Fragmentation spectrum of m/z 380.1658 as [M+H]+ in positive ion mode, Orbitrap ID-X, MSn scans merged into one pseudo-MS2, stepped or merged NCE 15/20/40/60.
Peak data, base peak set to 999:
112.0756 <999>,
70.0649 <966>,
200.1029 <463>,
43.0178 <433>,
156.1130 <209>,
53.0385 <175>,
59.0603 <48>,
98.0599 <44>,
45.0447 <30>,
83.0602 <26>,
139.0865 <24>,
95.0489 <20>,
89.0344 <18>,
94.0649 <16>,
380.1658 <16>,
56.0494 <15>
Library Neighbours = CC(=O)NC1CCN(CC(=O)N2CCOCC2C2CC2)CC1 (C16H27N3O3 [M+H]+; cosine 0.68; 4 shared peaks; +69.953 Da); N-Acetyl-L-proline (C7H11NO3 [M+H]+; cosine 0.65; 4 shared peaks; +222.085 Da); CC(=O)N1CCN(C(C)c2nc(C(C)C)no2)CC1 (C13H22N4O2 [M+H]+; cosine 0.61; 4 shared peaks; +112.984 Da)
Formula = C14H25N3O9
Precursor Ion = C14H26N3O9+
Fragments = 200.1029 C8H14N3O3+; 112.0756 C6H10NO+; 70.0649 C4H8N+
Groups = carboxylic acid, alcohol, primary amine
Smiles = N(=C(N)C(=O)O)C1CC(N)C(OC2C(O)C(O)C(O)C(O)C2O)OC1C
Name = Kasuminl
Reported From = Streptomyces kasugaensis, Streptomyces celluloflavus
